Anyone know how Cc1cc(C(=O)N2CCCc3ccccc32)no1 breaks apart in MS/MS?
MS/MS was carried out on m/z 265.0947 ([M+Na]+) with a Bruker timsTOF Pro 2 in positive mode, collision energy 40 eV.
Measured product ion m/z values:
<x>91.0549 104.0499 115.0474 118.0650 132.0451 132.0805 140.0488 142.0672 160.0729</x>
<int>0.10 0.06 0.49 0.08 0.71 1.00 0.07 0.18 0.54</int>
CCS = 165.1
